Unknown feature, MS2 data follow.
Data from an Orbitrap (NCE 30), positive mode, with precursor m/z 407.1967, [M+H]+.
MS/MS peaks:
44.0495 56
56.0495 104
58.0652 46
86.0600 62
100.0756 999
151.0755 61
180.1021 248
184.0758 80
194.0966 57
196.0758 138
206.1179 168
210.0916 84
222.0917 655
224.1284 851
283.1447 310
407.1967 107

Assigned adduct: [M+H]+. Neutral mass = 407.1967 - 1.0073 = 406.1894 Da.
Candidates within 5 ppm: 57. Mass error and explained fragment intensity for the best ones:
C15H28FN6O4P +0.1 ppm, 93%
C24H26N2O4 +0.4 ppm, 100%
C10H29ClFN10O2P +2.2 ppm, 92%
C18H27N6O3P +2.9 ppm, 100%
Parsimony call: C24H26N2O4 (+0.4 ppm, RDBE 13) beats C18H27N6O3P, which covers the fragments equally but needs more heteroatom kinds.
With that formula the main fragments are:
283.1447 C17H19N2O2+, loss of C7H8O2
224.1284 C12H18NO3+, loss of C12H9NO
222.0917 C15H12NO+, loss of C9H15NO3
206.1179 C12H16NO2+, loss of C12H11NO2
196.0758 C13H10NO+, loss of C11H17NO3
180.1021 C10H14NO2+, loss of C14H13NO2
100.0756 C5H10NO+, loss of C19H17NO3
So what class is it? Organoheterocyclic compounds > Indoles and derivatives > Carbazoles
Solution: carvedilol (C24H26N2O4), SMILES COc1ccccc1OCCNCC(O)COc1cccc2[nH]c3ccccc3c12.
